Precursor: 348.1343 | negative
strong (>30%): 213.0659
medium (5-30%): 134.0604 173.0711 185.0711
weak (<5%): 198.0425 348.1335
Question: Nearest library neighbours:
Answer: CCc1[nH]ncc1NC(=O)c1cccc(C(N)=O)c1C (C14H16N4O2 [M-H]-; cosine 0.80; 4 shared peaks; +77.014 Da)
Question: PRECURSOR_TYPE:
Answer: [M-H]-
Question: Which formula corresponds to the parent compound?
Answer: C20H19N3O3
Question: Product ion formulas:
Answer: 213.0659 C12H9N2O2-; 185.0711 C11H9N2O-; 173.0711 C10H9N2O-; 134.0604 C8H8NO-
Question: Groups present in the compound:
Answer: amide; ketone; benzene ring; pyrimidine
Question: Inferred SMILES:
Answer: CCc1nc(OCC(=O)Nc2cccc(C(C)=O)c2)c2ccccc2n1
Question: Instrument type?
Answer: Orbitrap ID-X
Question: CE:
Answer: merged NCE 20/30/60
